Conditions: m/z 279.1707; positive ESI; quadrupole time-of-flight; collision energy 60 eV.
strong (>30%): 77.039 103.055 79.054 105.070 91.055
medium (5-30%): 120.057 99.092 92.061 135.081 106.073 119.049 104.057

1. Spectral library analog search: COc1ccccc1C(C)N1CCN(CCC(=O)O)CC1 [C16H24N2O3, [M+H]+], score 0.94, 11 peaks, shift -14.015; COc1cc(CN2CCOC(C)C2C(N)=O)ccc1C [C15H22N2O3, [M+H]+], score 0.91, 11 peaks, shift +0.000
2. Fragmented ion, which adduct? [M+H]+
3. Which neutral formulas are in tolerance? C15H22N2O3 (+1.4 ppm), C13H24F2N2S (+2.1 ppm), C9H23N6O2P (+5.1 ppm), C15H22F4 (-8.4 ppm); 12 CHNOPSFCl formulas within 10 ppm
4. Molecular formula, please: C15H22N2O3
5. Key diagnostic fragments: 91.055 = benzyl/tropylium; 77.039 = phenyl
6. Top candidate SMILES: C(C(=O)O)N1CCN(C(C)c2cccc(OC)c2)CC1
7. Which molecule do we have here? 2-{4-[1-(3-methoxyphenyl)ethyl]piperazin-1-yl}acetic acid
